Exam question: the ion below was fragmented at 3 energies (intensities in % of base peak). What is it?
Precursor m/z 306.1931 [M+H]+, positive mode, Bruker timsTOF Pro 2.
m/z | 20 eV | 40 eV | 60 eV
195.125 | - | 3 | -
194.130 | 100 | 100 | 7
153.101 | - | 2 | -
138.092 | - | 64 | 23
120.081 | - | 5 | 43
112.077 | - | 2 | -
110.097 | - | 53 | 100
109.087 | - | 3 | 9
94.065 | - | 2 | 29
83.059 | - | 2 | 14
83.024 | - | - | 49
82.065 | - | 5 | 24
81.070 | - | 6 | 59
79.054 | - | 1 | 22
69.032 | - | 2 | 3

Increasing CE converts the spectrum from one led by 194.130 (C10H16N3O+) to one led by 110.097 (C7H12N+).
1. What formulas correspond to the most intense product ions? 194.130 C10H16N3O+; 138.092 C8H12NO+; 110.097 C7H12N+; 83.059 C4H7N2+; 83.024 C3H3N2O+; 82.065 C5H8N+; 81.070 C6H9+; 79.054 C6H7+
2. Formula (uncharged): C15H23N5O2
3. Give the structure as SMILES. n1c(C(C)C)noc1C(C)N1CCC(c2nc(C)no2)CC1
